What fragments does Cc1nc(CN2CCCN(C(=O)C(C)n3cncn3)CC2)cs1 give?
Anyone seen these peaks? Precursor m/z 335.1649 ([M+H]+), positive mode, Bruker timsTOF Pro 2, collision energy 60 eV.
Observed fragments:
**ABUNDANT (>30%)** 70.9958 / 112.0221
**LESS ABUNDANT (5-30%)** 98.0850
**LOW ABUNDANCE (<5%)** 96.0564 / 193.1072 / 100.0229 / 167.0650 / 127.1212 / 139.0336 / 193.0811 / 84.0674 / 124.0217 / 110.0608
CCS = 172.1
